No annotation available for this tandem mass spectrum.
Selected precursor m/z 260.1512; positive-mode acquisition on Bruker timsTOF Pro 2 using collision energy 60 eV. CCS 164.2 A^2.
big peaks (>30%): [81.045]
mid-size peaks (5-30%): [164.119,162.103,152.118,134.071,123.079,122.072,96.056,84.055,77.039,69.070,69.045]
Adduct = [M+H]+
Formula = C13H17N5O
Smiles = O=C(Cn1cccn1)Nc1cc(C2CCCC2)[nH]n1
